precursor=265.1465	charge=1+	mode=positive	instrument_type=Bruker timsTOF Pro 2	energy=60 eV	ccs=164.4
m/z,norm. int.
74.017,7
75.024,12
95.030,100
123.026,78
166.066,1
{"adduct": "[M+H]+", "neutral_mass": "264.1386", "precursor_ion": "C13H18FN4O+", "fragments": "123.026 C7H4FO+, 95.030 C6H4F+", "formula": "C13H17FN4O", "rdbe": "7", "groups": "amide, guanidine, benzene ring, aryl fluoride", "smiles": "C=CCNC(N)=NCCNC(=O)c1ccc(F)cc1"}
